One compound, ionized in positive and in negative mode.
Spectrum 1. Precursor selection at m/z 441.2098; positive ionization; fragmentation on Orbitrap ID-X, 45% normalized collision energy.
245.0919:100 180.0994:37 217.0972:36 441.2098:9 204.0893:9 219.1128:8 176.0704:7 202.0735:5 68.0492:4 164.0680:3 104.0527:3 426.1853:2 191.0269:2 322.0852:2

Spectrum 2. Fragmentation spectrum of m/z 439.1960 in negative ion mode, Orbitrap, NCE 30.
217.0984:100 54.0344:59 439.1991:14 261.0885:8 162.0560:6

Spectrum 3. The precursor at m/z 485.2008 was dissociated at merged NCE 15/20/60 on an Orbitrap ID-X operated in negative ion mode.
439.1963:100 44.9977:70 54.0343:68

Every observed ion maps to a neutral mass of 440.2025 from 441.2098 as [M+H]+; 440.2033 from 439.1960 as [M-H]-; 440.2026 from 485.2008 as [M+HCOO]-.
1. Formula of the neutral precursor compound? C21H27F3N4O3
2. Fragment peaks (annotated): from the [M-H]- precursor, 217.0984 C12H13N2O2-; 54.0344 C3H4N-
3. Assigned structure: n1c(-c2cc(OC)ccc2OC)cc(C(=O)NCC2CCN(CC(F)(F)F)CC2)n1C
